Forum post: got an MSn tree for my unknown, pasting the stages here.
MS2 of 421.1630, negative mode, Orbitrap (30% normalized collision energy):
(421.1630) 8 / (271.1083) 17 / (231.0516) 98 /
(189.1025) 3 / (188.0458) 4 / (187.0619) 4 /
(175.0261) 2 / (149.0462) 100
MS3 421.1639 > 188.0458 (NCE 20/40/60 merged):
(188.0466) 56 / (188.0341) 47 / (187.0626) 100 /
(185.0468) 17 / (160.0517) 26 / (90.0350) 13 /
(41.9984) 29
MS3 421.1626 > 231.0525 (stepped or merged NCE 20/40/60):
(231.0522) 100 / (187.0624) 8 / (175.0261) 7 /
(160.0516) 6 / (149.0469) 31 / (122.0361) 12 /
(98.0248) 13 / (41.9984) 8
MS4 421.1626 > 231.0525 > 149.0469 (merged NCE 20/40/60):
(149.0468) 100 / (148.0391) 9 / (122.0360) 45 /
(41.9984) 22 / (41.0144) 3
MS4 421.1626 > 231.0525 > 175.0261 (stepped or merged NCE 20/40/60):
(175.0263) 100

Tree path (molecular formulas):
C21H21N6O4- -(C12H15N3O2)-> C9H6N3O2-
C21H21N6O4- -(C11H14N2O)-> C10H7N4O3- -(C4H2O2)-> C6H5N4O-
C21H21N6O4- -(C11H14N2O)-> C10H7N4O3- -(C3H4O)-> C7H3N4O2-
{"adduct": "[M-H]-", "formula": "C21H22N6O4", "smiles": "Cc1ccc(N2CCN(C(=O)CCC(=O)Nc3ccc4[nH]c(=O)[nH]c4n3)CC2=O)cc1"}
